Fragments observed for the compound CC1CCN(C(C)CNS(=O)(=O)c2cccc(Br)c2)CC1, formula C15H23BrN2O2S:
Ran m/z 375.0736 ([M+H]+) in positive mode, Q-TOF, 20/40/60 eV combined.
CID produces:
• 100.1123 → 270
• 126.1282 → 130
• 140.1438 → 511
• 154.9498 → 731
• 218.9114 → 172
• 375.0743 → 999
Collision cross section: 178.3
